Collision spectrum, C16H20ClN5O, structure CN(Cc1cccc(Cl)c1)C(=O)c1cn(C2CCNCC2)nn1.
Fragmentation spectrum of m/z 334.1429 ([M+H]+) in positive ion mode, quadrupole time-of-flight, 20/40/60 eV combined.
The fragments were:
Large, 30-100%:
125.016 [C7H6Cl+], 84.082 [C5H10N+]
Medium, 5-30%:
334.144 [C16H21ClN5O+], 263.095, 251.070 [C11H12ClN4O+], 223.064, 206.031, 82.066 [C5H8N+]
